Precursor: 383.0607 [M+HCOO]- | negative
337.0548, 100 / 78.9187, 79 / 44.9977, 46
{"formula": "C15H19BrN2O2", "neutral_losses": "CH2O2 (formic acid from the adduct) to 337.0548", "smiles": "O=C(NC1CN(C2CCOCC2)C1)c1cccc(Br)c1", "instrument": "Orbitrap ID-X", "collision_energy": "stepped or merged NCE 15/20/60"}
